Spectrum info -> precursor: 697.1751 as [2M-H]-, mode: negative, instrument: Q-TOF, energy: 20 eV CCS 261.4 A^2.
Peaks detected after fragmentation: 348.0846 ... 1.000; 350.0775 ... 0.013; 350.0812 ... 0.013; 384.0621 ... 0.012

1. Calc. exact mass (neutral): 349.0919
2. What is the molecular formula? C16H19N3O2S2
